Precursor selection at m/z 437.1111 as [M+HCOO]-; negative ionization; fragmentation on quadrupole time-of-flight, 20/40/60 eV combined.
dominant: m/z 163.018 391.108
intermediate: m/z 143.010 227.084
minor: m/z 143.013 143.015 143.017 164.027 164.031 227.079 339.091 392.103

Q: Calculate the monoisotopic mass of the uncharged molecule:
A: 392.1148
Q: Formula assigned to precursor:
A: C21H17F4N2O4-
Q: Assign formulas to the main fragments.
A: 391.108 C20H15F4N2O2-; 163.018 C7H3F4-
Q: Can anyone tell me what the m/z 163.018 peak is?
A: C7H3F4-
Q: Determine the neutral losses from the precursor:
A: CH2O2 (formic acid from the adduct) to 391.108
Q: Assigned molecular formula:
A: C20H16F4N2O2
Q: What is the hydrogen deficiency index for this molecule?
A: 12
Q: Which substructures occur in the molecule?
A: amide, benzene ring, trifluoromethyl, aryl fluoride
Q: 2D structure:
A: Cc1ccc(-c2nc(CCNC(=O)c3ccc(C(F)(F)F)c(F)c3)co2)cc1
